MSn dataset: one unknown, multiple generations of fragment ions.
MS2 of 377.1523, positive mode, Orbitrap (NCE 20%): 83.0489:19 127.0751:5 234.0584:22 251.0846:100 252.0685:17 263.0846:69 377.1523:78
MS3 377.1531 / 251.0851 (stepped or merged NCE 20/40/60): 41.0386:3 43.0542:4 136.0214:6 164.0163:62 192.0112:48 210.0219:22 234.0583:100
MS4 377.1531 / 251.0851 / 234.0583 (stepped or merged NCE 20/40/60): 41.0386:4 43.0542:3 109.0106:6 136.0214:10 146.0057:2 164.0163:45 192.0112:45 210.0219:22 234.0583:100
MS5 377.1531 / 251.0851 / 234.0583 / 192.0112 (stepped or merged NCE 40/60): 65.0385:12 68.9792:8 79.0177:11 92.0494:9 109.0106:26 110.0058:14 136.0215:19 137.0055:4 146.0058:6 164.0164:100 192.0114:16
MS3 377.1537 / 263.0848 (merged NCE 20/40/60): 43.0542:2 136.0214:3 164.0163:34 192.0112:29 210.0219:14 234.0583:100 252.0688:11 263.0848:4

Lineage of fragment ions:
C19H25N2O4S+, minus C7H10O2 gives C12H15N2O2S+, minus H3N gives C12H12NO2S+, minus C3H6 gives C9H6NO2S+
C19H25N2O4S+, minus C6H10O2 gives C13H15N2O2S+
Adduct: [M+H]+
Formula: C19H24N2O4S
Smiles: CCCn1ccc2sc(C)c(C(=O)N3CCC4(CC3)OCCO4)c2c1=O
Name: 3-{1,4-DIOXA-8-AZASPIRO[4.5]DECANE-8-CARBONYL}-2-METHYL-5-PROPYL-4H,5H-THIENO[3,2-C]PYRIDIN-4-ONE
